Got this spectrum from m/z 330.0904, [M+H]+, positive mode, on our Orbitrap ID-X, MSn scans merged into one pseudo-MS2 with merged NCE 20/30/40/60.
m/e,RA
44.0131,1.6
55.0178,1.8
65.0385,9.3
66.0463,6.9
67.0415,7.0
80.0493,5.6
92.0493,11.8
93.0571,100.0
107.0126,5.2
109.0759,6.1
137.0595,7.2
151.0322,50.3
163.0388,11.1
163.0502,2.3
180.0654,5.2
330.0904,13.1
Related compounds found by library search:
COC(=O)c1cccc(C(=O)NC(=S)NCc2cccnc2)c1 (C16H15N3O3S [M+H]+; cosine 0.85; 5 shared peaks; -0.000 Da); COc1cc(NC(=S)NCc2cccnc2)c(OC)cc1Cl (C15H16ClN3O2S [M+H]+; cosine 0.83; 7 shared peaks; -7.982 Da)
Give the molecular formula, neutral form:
C16H15N3O3S
Fragment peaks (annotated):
163.0388 C9H7O3+, 151.0322 C7H7N2S+, 93.0571 C6H7N+, 92.0493 C6H6N+, 65.0385 C5H5+
Can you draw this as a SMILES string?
O=C(NC(=S)NCc1cccnc1)c1ccc2c(c1)OCCO2
Best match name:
N-(2,3-dihydro-1,4-benzodioxin-6-ylcarbonyl)-N'-(3-pyridinylmethyl)thiourea
